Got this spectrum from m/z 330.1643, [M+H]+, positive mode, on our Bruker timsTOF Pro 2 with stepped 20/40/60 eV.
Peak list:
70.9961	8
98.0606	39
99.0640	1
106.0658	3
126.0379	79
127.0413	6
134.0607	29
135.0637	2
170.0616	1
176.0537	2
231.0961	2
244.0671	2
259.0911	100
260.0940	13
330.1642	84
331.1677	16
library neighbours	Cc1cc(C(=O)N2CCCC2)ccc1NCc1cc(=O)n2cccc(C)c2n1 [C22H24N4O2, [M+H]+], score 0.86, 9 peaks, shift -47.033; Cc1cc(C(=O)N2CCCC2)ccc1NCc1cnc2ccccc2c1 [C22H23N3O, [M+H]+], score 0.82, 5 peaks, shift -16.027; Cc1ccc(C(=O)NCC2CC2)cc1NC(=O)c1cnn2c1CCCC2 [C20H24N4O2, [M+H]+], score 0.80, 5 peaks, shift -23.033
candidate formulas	C18H23N3OS (+2.6 ppm), C17H25ClFNO2 (+3.8 ppm), C10H19F4N7O (-5.2 ppm), C11H28N3O4PS (+9.8 ppm); 40 CHNOPSFCl formulas within 10 ppm
formula	C18H23N3OS
fragments	259.0911 C14H15N2OS+, 126.0379 C6H8NS+, 98.0606 C5H8NO+
neutral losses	C4H9N (pyrrolidine) to 259.0911
rdbe	9
smiles	CCc1nc(CNc2ccc(C(=O)N3CCCC3)cc2C)cs1
